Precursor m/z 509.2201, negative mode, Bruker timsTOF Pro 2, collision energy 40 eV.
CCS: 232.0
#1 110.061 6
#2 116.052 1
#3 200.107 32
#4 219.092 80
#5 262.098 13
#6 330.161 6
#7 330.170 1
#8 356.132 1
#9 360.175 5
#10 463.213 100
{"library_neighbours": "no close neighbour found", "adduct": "[M+HCOO]-", "formula": "C29H28N4O2", "neutral_losses": "CH2O2 (formic acid from the adduct) to 463.213", "smiles": "O=C(NCc1ccccc1)C1CCN(C(=O)c2cn(-c3ccccc3)nc2-c2ccccc2)CC1"}
